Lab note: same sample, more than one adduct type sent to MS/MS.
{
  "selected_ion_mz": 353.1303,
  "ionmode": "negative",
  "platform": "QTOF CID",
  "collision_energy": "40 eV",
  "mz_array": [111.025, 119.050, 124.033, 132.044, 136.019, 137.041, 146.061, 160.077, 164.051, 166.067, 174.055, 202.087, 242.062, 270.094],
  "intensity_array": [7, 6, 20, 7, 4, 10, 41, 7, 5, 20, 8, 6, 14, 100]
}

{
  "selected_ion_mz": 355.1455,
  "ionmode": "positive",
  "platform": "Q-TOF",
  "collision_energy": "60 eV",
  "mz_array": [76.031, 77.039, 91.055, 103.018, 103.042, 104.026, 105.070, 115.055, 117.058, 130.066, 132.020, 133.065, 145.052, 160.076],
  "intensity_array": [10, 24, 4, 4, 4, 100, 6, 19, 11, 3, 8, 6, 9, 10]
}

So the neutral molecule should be 354.1376 from 353.1303 as [M-H]-; 354.1382 from 355.1455 as [M+H]+.
{"formula": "C20H19FN2O3", "fragments": "from the [M-H]- precursor, 270.094 C16H13FNO2-; 242.062 C14H9FNO2-; 166.067 C9H9FNO-; 146.061 C9H8NO-; 124.033 C7H5FO-", "smiles": "O=C(NC1CC1)c1ccc(C(=O)N2CCOc3ccc(F)cc3C2)cc1", "name": "N-cyclopropyl-4-(7-fluoro-2,3,4,5-tetrahydro-1,4-benzoxazepine-4-carbonyl)benzamide"}
